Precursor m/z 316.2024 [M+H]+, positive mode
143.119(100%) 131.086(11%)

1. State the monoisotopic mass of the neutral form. 315.1947
2. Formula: C18H25N3O2
3. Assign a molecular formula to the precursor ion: C18H26N3O2+
4. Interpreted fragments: 143.119 C7H15N2O+; 131.086 C10H11+
5. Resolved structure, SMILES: O=C(NCc1ccc(C2CC2)cc1)N1CCN2CCOCC2C1
6. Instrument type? Bruker timsTOF Pro 2
7. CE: 20 eV
8. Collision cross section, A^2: 175.1
